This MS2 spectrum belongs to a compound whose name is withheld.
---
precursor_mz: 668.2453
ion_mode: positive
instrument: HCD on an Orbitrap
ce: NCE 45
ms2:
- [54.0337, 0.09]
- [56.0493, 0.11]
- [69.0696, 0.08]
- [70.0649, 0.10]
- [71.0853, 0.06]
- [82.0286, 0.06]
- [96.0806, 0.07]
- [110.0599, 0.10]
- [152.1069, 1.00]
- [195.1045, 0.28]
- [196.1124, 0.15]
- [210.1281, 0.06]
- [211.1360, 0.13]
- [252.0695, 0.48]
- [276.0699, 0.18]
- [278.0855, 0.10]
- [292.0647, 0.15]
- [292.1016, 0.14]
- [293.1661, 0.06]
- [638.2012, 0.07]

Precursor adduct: [M]+. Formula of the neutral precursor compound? C34H42N3O7S2+. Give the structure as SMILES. C#CCNC(=O)CCCCC[N+]1=C(C=CC=C2N(CC)c3ccc(S(=O)(=O)O)cc3C2(C)C)C(C)(C)c2cc(S(=O)(=O)O)ccc21. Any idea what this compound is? Cy3-YNE.
